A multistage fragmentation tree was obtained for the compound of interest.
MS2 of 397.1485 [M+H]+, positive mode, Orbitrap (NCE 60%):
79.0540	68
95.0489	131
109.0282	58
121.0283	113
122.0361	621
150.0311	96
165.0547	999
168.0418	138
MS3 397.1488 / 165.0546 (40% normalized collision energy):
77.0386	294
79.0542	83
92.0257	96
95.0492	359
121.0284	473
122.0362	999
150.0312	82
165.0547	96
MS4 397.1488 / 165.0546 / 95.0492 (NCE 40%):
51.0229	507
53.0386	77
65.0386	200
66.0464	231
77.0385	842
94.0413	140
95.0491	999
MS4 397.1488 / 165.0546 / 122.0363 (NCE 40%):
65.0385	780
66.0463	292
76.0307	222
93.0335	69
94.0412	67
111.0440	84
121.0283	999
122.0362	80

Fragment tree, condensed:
C18H20F3N4O3+, minus C9H11F3N4 gives C9H9O3+, minus C3H2O2 gives C6H7O+
C18H20F3N4O3+, minus C9H11F3N4 gives C9H9O3+, minus C2H3O gives C7H6O2+
Question: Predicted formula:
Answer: C18H19F3N4O3
Question: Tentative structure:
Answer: COc1cccc(C(=O)N2CCN(c3ccc(C(F)(F)F)nn3)CC2)c1OC
